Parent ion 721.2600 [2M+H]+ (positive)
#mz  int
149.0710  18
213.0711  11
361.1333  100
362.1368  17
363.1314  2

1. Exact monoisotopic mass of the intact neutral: 360.1256
2. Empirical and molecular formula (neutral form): C17H20N4O3S
3. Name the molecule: 2-[1-(4,5,6,7-tetrahydro-1H-indazole-3-carbonyl)piperidin-4-yl]-1,3-thiazole-5-carboxylic acid
4. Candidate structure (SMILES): O=C(O)c1cnc(C2CCN(C(=O)c3n[nH]c4c3CCCC4)CC2)s1
5. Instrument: Bruker timsTOF Pro 2
6. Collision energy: 20/40/60 eV combined
7. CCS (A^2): 265.2
